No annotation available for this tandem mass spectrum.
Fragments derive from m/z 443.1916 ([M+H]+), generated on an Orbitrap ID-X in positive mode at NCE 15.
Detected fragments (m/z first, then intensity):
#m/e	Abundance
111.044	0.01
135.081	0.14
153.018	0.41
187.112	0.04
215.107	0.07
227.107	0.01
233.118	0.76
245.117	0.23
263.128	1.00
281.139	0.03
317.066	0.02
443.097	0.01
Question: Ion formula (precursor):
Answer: C21H31O10+
Question: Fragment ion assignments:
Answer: 263.128 C15H19O4+, 245.117 C15H17O3+, 233.118 C14H17O3+, 215.107 C14H15O2+, 135.081 C9H11O+
Question: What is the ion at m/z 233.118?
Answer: C14H17O3+
Question: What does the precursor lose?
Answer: C6H12O6 (a hexose) to 263.128
Question: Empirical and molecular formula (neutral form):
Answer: C21H30O10
Question: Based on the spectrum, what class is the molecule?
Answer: Prenol lipids / Sesquiterpenoids
Question: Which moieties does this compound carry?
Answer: carboxylic acid; ketone; alcohol; glycoside
Question: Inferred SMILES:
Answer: CC(C=CC1(O)C(C)=CC(=O)CC1(C)COC1OC(CO)C(O)C(O)C1O)=CC(=O)O
